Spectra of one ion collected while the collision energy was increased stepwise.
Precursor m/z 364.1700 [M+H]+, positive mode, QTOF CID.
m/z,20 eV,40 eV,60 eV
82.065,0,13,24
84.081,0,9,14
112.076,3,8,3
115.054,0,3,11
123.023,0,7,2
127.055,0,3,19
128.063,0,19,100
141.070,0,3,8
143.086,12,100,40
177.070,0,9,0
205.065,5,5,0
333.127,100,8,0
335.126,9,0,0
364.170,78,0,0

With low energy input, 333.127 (C17H21N2O3S+) is the prominent product ion; with high energy input, 128.063 (C10H8+) is.
Question: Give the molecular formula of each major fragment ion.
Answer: 333.127 C17H21N2O3S+, 143.086 C11H11+, 128.063 C10H8+, 127.055 C10H7+, 115.054 C9H7+, 84.081 C5H10N+, 82.065 C5H8N+
Question: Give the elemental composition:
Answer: C18H25N3O3S
Question: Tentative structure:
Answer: CNS(=O)(=O)N1CCC(C(=O)N2CC3CCC2c2ccccc23)CC1
